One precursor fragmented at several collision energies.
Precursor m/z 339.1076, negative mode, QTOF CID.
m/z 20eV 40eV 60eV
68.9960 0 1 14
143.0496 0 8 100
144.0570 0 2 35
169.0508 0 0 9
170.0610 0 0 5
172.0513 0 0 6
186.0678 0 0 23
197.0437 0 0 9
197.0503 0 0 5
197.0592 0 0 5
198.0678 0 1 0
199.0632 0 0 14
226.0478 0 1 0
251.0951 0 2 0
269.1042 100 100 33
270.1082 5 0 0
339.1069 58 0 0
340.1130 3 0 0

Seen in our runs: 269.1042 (C14H13N4O2-) tops the low-energy scan, 143.0496 (C10H7O-) tops the high-energy scan.
{"adduct": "[M-H]-", "fragments": "269.1042 C14H13N4O2-, 186.0678 C10H8N3O-, 144.0570 C8H6N3-, 143.0496 C10H7O-, 68.9960 CF3-", "formula": "C15H15F3N4O2", "smiles": "O=C(c1cccc(-c2ncn[nH]2)c1)N1CCCC(O)(C(F)(F)F)C1"}
